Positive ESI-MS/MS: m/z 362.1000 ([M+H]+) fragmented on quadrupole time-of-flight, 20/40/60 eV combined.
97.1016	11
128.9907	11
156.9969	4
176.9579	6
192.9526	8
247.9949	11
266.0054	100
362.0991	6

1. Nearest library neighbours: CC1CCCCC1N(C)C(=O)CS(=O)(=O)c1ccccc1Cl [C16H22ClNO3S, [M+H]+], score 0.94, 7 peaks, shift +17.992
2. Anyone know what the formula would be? C16H21ClFNO3S
3. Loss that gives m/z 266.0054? C7H12
4. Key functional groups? amide, sulfone, benzene ring, aryl fluoride, aryl chloride
5. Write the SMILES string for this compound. CC1CCCCC1N(C)C(=O)CS(=O)(=O)c1ccc(F)c(Cl)c1
